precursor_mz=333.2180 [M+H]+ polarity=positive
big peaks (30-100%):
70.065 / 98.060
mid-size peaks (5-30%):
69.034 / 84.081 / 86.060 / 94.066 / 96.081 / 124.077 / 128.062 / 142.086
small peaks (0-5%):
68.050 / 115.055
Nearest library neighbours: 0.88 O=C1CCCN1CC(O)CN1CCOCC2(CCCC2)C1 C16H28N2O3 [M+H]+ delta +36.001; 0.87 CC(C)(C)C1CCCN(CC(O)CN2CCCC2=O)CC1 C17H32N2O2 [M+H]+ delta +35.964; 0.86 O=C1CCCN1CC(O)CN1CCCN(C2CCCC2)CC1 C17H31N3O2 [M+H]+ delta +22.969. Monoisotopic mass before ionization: 332.2100. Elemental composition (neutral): C19H28N2O3. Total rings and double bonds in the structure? 7. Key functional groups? lactam, alcohol, tertiary amine, benzene ring, piperidine. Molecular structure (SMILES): O=C1CCCN1CC(O)CN1CCC(c2ccccc2CO)CC1. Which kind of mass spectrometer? Bruker timsTOF Pro 2. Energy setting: 60 eV. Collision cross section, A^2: 183.5.
